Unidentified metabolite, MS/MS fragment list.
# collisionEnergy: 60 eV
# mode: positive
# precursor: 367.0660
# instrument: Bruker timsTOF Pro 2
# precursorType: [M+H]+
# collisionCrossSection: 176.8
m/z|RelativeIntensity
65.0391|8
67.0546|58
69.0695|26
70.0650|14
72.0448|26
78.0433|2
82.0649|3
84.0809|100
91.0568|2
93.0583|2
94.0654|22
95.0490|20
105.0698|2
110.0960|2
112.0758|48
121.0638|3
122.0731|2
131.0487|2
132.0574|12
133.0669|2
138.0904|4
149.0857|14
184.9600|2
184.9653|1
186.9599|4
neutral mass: 366.0579
formula: C16H19BrN2O3
groups: amide; lactam; benzene ring; aryl bromide
smiles: O=C1CCCCC(C(=O)N2CCOc3ccc(Br)cc3C2)N1
